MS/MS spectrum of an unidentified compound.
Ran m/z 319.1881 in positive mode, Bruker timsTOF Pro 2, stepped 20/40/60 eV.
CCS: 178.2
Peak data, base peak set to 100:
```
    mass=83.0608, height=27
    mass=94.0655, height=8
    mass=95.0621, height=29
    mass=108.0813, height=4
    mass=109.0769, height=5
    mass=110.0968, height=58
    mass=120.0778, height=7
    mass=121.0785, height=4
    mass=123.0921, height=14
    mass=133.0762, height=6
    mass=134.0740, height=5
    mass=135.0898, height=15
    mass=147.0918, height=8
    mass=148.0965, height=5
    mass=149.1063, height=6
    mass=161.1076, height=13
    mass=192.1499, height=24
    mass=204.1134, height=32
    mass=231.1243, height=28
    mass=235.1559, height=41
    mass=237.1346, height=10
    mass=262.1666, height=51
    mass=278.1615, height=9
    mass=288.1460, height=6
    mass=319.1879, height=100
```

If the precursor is [M+H]+, then M = 319.1881 - 1.0073 = 318.1808 Da.
A 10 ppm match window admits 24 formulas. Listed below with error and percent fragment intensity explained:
C15H22N6O2 +1.3 ppm, 84%
C10H23ClN10 +3.9 ppm, 73%
C13H21F3N6 +8.9 ppm, 77%
Top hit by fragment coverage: C15H22N6O2 [+1.3 ppm, RDBE 8]
Going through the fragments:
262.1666 C13H20N5O+, loss of C2H3NO
235.1559 C12H19N4O+, loss of C3H4N2O
204.1134 C11H14N3O+, loss of C4H9N3O
192.1499 C11H18N3+, loss of C4H5N3O2
110.0968 C7H12N+, loss of C8H11N5O2
95.0621 C5H7N2+, loss of C10H16N4O2
83.0608 C4H7N2+, loss of C11H16N4O2
Correct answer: Cc1nonc1C(=O)NCC1CCCN(C)C1c1cncn1C with formula C15H22N6O2
